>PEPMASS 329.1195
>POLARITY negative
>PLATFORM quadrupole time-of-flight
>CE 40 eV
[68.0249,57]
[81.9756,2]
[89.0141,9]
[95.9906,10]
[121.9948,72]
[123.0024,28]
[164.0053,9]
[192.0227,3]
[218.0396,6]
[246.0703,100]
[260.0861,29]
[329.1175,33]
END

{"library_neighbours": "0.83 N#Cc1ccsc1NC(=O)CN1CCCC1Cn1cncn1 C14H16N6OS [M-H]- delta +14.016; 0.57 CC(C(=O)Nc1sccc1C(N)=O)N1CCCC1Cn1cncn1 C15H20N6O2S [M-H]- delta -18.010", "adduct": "[M-H]-", "neutral_mass": "330.1263", "formula": "C15H18N6OS", "fragments": "246.0703 C12H12N3OS-; 121.9948 C5H2N2S-; 68.0249 C2H2N3-", "name": "N-(3-cyanothiophen-2-yl)-2-{2-[(1H-1,2,4-triazol-1-yl)methyl]piperidin-1-yl}acetamide", "smiles": "N#Cc1ccsc1NC(=O)CN1CCCCC1Cn1cncn1"}
